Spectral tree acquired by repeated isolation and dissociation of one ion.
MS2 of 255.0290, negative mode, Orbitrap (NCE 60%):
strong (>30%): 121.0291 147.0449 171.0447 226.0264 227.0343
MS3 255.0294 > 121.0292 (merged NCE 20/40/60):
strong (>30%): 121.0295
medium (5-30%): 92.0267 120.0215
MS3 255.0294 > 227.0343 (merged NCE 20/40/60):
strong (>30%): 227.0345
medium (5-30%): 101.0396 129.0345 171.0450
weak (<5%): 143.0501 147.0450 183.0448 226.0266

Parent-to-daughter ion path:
C14H7O5- -(C7H2O3)-> C7H5O2-
C14H7O5- -(CO)-> C13H7O4-
{"adduct": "[M-H]-", "formula": "C14H8O5", "class": "Benzenoids > Anthracenes > Anthraquinones", "smiles": "O=C1c2ccccc2C(=O)c2c(O)c(O)cc(O)c21", "name": "Purpurin", "main_family": "Rubiaceae"}
